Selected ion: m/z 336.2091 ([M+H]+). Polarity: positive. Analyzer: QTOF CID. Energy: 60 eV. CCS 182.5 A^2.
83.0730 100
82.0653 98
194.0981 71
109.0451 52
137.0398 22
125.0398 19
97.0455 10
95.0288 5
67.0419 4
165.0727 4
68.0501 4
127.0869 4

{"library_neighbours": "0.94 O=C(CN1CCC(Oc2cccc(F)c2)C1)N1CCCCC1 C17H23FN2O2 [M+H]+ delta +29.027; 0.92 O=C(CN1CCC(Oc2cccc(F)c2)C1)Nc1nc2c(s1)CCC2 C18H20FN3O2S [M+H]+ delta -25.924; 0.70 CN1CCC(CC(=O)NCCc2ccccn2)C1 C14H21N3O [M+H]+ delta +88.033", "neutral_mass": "335.2009", "formula": "C18H26FN3O2", "diagnostic_ions": "109.0451 = fluorobenzyl", "smiles": "CN1CCN(C(=O)CCN2CCC(Oc3cccc(F)c3)C2)CC1", "name": "3-[3-(3-fluorophenoxy)pyrrolidin-1-yl]-1-(4-methylpiperazin-1-yl)propan-1-one"}
